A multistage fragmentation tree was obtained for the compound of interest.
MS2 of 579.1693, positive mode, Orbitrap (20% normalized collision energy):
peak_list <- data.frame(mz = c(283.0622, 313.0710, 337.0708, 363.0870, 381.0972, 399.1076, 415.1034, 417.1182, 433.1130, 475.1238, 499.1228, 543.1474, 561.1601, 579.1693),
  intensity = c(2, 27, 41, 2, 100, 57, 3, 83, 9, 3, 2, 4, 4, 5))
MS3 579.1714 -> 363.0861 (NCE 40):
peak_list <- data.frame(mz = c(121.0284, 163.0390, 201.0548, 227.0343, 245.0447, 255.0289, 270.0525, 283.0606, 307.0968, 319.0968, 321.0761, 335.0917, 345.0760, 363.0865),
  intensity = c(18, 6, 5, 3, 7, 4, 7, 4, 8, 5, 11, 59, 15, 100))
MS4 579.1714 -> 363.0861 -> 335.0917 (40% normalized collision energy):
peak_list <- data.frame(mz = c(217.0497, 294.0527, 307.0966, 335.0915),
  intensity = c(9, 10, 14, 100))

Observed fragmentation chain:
C27H31O14+ -(C6H16O8)-> C21H15O6+ -(CO)-> C20H15O5+
Question: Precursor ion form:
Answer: [M+H]+
Question: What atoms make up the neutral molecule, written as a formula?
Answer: C27H30O14
Question: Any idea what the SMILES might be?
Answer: CC1OC(Oc2cc(O)c3c(=O)cc(-c4ccc(O)cc4)oc3c2C2OC(CO)C(O)C(O)C2O)C(O)C(O)C1O
